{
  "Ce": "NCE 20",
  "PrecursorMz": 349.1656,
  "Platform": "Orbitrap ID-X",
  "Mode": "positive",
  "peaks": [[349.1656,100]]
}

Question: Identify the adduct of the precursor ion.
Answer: [M+H]+
Question: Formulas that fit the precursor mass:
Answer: C20H20N4O2 (-0.9 ppm), C9H25FN6O5S (-2.3 ppm), C14H26Cl2N6 (-3.7 ppm), C17H21FN4O3 (-4.2 ppm); 32 CHNOPSFCl formulas within 5 ppm
Question: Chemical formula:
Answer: C20H20N4O2
Question: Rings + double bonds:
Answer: 13
